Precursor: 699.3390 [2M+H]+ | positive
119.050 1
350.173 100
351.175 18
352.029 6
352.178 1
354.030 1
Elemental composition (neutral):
C18H19N7O
What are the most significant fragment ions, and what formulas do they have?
350.173 C18H20N7O+
Compute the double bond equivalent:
13
Elucidated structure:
Cc1ccccc1C(=O)N1CC2CC(Nc3ccc4nnnn4n3)C2C1
Which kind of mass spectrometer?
Bruker timsTOF Pro 2
Collision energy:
20 eV
CCS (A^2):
241.6
